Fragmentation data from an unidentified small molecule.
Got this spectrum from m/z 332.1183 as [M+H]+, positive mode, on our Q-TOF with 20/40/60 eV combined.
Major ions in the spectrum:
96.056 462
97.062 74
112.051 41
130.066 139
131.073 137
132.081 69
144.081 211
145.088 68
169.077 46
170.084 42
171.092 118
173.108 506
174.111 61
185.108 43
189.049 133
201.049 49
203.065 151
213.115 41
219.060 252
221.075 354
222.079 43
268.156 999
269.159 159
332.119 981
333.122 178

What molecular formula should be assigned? C15H17N5O2S
Connectivity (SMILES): Cc1cccc(-n2ccnc2S(=O)(=O)Cc2ncnn2C)c1C
Proper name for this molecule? 5-({[1-(2,3-dimethylphenyl)-1H-imidazol-2-yl]sulfonyl}methyl)-1-methyl-1H-1,2,4-triazole
